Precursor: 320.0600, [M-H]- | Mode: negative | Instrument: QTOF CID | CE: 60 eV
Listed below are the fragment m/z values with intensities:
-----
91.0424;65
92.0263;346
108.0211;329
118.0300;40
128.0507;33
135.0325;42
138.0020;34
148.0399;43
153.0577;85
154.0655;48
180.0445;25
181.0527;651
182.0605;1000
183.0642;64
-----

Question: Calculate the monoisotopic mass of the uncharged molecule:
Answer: 321.0671
Question: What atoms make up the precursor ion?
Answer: C15H14NO5S-
Question: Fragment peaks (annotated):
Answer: 148.0399 C8H6NO2-, 138.0020 C6H4NOS-, 135.0325 C7H5NO2-, 118.0300 C7H4NO-, 92.0263 C6H4O-, 91.0424 C6H5N-
Question: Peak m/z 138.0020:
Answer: C6H4NOS-
Question: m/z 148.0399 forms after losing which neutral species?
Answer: C7H8O3S
Question: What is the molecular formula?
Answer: C15H15NO5S
Question: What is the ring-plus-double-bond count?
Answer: 9
Question: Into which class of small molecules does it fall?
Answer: Benzenoids / Benzene and substituted derivatives
Question: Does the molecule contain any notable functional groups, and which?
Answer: ester; methoxy; aniline nitrogen; sulfonamide; benzene ring
Question: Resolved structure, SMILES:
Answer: COC(=O)c1ccc(NS(=O)(=O)c2ccc(OC)cc2)cc1
